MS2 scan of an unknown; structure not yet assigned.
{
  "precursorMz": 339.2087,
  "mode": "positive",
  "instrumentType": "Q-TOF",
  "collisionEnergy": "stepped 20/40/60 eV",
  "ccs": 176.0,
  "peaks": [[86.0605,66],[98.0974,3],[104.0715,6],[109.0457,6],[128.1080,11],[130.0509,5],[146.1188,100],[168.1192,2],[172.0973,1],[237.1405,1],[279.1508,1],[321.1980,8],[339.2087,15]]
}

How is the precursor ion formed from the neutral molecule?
[M+H]+
Give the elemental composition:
C18H27FN2O3
Tentative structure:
CC(O)CC1COCCN1C(=O)NCC(C)(C)c1cccc(F)c1
